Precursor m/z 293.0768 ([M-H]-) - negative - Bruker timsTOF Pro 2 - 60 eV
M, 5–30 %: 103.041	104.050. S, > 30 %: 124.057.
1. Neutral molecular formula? C14H15FN2O2S
2. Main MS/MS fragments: 124.057 C7H7FN-, 104.050 C7H6N-, 103.041 C7H5N-
3. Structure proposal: Cc1cc(CSCC(=O)Nc2ccc(C)c(F)c2)on1
